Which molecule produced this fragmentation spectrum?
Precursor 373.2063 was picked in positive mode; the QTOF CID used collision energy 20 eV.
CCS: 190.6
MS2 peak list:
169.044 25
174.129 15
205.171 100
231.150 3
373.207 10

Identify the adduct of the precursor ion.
[M+H]+
Elemental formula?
C20H28N4OS
Can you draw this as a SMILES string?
c1(CN2CCC(N(C)C(=O)Nc3ncc(C(C)C)s3)CC2)ccccc1
